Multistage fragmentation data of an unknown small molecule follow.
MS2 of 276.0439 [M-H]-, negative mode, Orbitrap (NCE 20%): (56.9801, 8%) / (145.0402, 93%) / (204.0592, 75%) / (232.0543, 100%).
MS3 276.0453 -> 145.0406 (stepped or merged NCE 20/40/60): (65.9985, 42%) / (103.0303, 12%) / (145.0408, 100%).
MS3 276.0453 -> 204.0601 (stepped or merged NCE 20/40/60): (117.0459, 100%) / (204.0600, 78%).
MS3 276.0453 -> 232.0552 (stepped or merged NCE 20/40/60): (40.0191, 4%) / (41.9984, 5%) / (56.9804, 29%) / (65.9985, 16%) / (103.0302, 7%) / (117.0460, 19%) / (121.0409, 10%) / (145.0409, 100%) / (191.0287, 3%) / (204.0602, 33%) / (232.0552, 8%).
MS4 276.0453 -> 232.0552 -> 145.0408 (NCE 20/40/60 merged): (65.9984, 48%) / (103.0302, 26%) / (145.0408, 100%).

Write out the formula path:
C12H10N3O3S- -(C2O3)-> C10H10N3S-
C12H10N3O3S- -(CO2)-> C11H10N3OS-
Best-fit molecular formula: C12H11N3O3S. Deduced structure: O=C(O)c1csc(CCNC(=O)c2ccccn2)n1.
